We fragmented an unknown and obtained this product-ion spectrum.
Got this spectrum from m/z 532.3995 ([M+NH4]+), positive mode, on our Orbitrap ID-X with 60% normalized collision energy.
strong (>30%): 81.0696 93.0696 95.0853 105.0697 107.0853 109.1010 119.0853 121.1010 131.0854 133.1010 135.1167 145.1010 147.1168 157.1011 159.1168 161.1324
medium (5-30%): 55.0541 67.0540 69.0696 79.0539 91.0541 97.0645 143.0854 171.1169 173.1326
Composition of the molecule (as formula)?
C32H50O5
Common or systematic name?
Alisol B 23-acetate
Structure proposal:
C1CC2C(C)(C)C(=O)CCC2(C)C2C(O)CC3=C(C(C)CC(OC(C)=O)C4OC4(C)C)CCC3(C)C12C
Family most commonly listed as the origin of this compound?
Alismataceae
